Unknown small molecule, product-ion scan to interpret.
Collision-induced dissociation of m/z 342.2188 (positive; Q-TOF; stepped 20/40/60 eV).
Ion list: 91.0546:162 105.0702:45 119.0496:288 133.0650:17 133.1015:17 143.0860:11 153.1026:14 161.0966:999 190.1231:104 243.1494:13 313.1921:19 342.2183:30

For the [M+H]+ case the neutral comes to 342.2188 - 1.0073 = 341.2115 Da.
formula_candidates=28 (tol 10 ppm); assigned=C20H27N3O2; error=+3.5 ppm; rdbe=9
Taking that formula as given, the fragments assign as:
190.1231 C12H16NO+, loss of C8H12N2O
161.0966 C11H13O+, loss of C9H15N3O
119.0496 C8H7O+, loss of C12H21N3O
105.0702 C8H9+, loss of C12H19N3O2
91.0546 C7H7+, loss of C13H21N3O2; benzyl/tropylium
Here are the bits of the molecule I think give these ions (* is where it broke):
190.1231 *CNCc1cccc2c1OC(C)(C)C2
161.0966 *Cc1cccc2c1OC(C)(C)C2
In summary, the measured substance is Cn1cc(C2OCCC2CNCc2cccc3c2OC(C)(C)C3)cn1, of composition C20H27N3O2.
Other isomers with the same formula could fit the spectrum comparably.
